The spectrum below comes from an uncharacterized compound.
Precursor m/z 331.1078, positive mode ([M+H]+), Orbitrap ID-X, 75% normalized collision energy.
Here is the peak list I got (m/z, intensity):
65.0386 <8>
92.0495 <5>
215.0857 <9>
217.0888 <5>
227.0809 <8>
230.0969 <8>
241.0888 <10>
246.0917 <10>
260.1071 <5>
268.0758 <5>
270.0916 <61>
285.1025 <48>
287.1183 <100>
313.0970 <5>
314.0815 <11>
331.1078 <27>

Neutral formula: C20H14N2O3. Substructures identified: carboxylic acid, aniline nitrogen, benzene ring. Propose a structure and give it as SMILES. N=c1ccc2c(-c3ccccc3C(=O)O)c3ccc(N)cc3oc-2c1. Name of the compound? Rhodamine 110.
